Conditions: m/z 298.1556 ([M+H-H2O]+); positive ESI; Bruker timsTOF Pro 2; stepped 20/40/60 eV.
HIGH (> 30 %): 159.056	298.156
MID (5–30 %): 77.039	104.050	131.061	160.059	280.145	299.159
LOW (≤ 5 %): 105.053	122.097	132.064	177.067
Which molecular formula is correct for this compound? C17H21N3O3. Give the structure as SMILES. Cc1c(C(=O)NCc2cccc(O)c2)cnn1C1CCOCC1.
